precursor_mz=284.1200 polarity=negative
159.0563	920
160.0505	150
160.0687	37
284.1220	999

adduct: [M-H]-
neutral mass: 285.1277
candidate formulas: C16H16FN3O (-1.6 ppm), C8H18ClF2N7 (-2.6 ppm), C13H17F2N3O2 (-5.6 ppm), C8H23N5O2S2 (-7.2 ppm), C10H18F3N3O3 (-9.6 ppm); 22 CHNOPSFCl formulas within 10 ppm
formula: C16H16FN3O
smiles: c1(F)ccc(CNC(C)c2ccc3[nH]c(=O)[nH]c3c2)cc1
name: 5-(1-{[(4-fluorophenyl)methyl]amino}ethyl)-2,3-dihydro-1H-1,3-benzodiazol-2-one
instrument: Bruker timsTOF Pro 2
collision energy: stepped 20/40/60 eV
ccs: 174.9
